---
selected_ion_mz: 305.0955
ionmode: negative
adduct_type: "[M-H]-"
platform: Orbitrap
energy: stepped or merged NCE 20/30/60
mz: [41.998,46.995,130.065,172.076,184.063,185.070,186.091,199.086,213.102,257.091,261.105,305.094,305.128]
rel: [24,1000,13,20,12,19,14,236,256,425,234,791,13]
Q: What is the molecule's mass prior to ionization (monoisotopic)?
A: 306.1038
Q: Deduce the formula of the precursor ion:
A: C15H17N2O3S-
Q: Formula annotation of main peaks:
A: 257.091 C14H13N2O3-, 213.102 C13H13N2O-, 46.995 CH3S-
Q: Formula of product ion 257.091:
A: C14H13N2O3-
Q: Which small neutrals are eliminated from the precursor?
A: CH4S (methanethiol) to 257.091
Q: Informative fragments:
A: 41.998 = cyanate
Q: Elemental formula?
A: C15H18N2O3S
Q: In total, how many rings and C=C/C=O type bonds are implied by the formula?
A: 8
Q: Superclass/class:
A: Carboxylic acids and derivatives
Q: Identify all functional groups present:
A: carboxylic acid, amide, thioether, benzene ring, indole
Q: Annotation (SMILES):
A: CSCCC(NC(=O)c1ccc2ccn(C)c2c1)C(=O)O
Q: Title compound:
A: EiM08-36790
